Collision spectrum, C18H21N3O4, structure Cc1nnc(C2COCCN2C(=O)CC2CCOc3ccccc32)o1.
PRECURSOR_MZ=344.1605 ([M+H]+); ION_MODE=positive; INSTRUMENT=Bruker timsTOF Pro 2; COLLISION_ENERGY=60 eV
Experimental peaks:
105.070   1.00
133.066   0.76
86.060   0.73
85.040   0.28
131.050   0.26
103.055   0.16
77.039   0.09
79.054   0.09
